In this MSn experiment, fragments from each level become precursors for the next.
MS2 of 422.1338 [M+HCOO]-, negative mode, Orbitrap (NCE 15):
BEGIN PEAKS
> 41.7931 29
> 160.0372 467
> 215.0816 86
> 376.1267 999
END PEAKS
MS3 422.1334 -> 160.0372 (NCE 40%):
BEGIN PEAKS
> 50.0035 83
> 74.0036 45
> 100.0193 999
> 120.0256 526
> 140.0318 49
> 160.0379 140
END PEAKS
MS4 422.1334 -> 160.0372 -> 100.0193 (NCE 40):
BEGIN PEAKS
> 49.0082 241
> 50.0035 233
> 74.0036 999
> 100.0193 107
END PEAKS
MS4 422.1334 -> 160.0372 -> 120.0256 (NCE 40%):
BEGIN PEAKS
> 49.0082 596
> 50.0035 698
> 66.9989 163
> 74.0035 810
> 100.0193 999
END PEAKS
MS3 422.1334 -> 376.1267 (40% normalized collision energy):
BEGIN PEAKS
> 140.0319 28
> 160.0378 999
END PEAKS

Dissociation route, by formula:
C20H19F3N3O4- -(C13H14N2O4)-> C7H5F3N- -(F3H3)-> C7H2N-
C20H19F3N3O4- -(C13H14N2O4)-> C7H5F3N- -(F2H2)-> C7H3FN-
C20H19F3N3O4- -(CH2O2)-> C19H17F3N3O2-
Question: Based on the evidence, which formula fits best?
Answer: C19H18F3N3O2
Question: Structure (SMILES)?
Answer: O=C(NCC1CC(=O)N(c2ccccc2)C1)Nc1ccccc1C(F)(F)F
